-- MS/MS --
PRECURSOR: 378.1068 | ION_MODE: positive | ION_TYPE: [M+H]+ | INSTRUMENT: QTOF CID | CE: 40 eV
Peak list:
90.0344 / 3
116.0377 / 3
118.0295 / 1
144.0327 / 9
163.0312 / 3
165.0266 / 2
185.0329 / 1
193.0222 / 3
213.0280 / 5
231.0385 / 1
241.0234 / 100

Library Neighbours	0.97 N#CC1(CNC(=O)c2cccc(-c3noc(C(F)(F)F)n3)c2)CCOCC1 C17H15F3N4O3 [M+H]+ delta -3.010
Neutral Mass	377.0987
Formula	C18H14F3N3O3
Precursor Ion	C18H15F3N3O3+
Fragments	241.0234 C10H4F3N2O2+, 213.0280 C9H4F3N2O+
Groups	amide, methoxy, benzene ring, trifluoromethyl
Smiles	COc1cc(C)ccc1NC(=O)c1ccc(-c2noc(C(F)(F)F)n2)cc1
Name	N-(2-methoxy-4-methylphenyl)-4-[5-(trifluoromethyl)-1,2,4-oxadiazol-3-yl]benzamide
